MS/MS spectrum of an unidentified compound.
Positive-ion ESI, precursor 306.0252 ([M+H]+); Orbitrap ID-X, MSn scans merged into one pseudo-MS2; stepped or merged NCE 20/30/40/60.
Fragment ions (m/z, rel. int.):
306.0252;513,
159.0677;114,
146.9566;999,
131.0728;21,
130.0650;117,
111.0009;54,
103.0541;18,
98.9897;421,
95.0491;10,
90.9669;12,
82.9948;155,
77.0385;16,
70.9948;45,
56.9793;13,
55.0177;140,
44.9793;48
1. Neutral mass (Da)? 305.0180
2. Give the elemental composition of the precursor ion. C14H12NO3S2+
3. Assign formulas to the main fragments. 159.0677 C10H9NO+, 146.9566 C4H3O2S2+, 130.0650 C9H8N+, 82.9948 C4H3S+
4. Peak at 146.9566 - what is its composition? C4H3O2S2+
5. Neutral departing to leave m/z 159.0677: C4H3O2S2
6. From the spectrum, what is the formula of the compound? C14H11NO3S2
7. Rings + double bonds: 10
8. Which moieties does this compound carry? benzene ring, pyridine, thiophene
9. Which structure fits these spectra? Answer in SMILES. Cc1cc(=O)n(S(=O)(=O)c2cccs2)c2ccccc12
